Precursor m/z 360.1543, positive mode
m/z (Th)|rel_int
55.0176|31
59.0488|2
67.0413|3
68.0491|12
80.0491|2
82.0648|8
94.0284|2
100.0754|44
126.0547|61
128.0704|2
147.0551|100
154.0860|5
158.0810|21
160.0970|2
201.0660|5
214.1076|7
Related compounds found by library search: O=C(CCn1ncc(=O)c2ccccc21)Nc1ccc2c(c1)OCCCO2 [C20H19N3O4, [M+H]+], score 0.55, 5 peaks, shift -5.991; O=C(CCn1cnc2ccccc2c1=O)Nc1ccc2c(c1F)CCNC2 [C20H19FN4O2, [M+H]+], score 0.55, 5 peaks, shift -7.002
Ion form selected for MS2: [M+H]+
Composition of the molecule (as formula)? C18H21N3O5
Peak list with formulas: 147.0551 C8H7N2O+; 126.0547 C6H8NO2+; 100.0754 C5H10NO+
Please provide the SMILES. COC(=O)C1CC(OC)CN1C(=O)CCn1cnc2ccccc2c1=O
MS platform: Orbitrap ID-X
Energy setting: 60% (normalized)
